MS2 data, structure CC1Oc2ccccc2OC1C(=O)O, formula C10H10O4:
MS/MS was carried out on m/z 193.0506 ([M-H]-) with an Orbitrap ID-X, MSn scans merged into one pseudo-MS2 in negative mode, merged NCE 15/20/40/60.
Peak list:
# HIGH
108.021 [C6H4O2-], 109.029 [C6H5O2-]
# MID
91.019 [C6H3O-], 149.060 [C9H9O2-]
# LOW
41.003 [C2HO-], 65.003 [C4HO-], 81.034 [C5H5O-], 193.050 [C10H9O4-]
